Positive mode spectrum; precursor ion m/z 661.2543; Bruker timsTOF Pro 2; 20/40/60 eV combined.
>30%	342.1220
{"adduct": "[2M+Na]+", "formula": "C19H17N3O2", "precursor_ion": "C38H34N6NaO4+"}
